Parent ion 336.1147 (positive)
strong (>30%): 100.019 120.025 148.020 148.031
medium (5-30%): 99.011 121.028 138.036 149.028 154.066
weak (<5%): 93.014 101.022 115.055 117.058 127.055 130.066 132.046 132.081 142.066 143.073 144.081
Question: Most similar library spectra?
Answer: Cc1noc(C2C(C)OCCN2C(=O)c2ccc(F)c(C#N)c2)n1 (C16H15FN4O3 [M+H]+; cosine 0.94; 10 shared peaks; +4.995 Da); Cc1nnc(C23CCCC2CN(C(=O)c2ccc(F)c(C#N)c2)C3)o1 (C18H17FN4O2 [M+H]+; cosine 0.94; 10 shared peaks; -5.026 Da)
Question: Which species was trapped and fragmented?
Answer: [M+H]+
Question: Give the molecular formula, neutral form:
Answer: C19H14FN3O2
Question: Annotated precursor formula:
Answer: C19H15FN3O2+
Question: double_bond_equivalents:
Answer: 14
Question: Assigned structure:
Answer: N#Cc1cc(C(=O)N2CCC3(C2)C(=O)Nc2ccccc23)ccc1F
Question: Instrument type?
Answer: Bruker timsTOF Pro 2
Question: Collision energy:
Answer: 60 eV
Question: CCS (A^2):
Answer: 180.4
